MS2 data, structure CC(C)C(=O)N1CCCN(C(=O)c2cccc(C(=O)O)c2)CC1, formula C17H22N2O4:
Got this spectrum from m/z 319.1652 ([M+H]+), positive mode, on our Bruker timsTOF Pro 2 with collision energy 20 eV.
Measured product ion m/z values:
           #      Ion m/z           RA   assignment
---------------------------------------------------
           1      149.024            6      C8H5O3+
           2      206.082            5   C11H12NO3+
           3      249.124          100  C13H17N2O3+
           4      301.155           56  C17H21N2O3+
           5      319.166           26  C17H23N2O4+
Collision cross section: 168.7
